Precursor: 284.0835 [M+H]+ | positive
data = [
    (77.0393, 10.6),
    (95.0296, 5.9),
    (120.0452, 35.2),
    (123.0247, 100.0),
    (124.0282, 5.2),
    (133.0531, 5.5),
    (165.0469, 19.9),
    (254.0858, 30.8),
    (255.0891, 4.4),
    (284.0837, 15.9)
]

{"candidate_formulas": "C7H12ClF2N7O (+0.8 ppm), C15H10FN3O2 (+1.8 ppm), C12H14ClF4N (+4.0 ppm), C10H19ClNO4P (+7.8 ppm), C9H15ClFN3O4 (+9.6 ppm); 32 CHNOPSFCl formulas within 10 ppm", "formula": "C15H10FN3O2", "precursor_ion": "C15H11FN3O2+", "fragments": "123.0247 C7H4FO+; 95.0296 C6H4F+", "smiles": "O=C(Nc1nonc1-c1ccccc1)c1cccc(F)c1", "instrument": "Bruker timsTOF Pro 2", "collision_energy": "20 eV", "ccs": "160.0"}
